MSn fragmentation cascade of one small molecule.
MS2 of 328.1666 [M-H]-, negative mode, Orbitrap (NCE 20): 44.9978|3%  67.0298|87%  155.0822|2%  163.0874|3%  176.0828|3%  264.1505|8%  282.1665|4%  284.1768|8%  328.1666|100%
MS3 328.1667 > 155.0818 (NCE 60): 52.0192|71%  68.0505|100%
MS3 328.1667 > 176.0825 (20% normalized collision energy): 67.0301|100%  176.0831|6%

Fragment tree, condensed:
C18H22N3O3- -(C11H11NO)-> C7H11N2O2-
C18H22N3O3- -(C9H12O2)-> C9H10N3O-
- Molecular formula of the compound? C18H23N3O3
- Give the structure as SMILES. Cc1ccccc1CNC1CC(Cn2cc(C(=O)O)cn2)CC1O
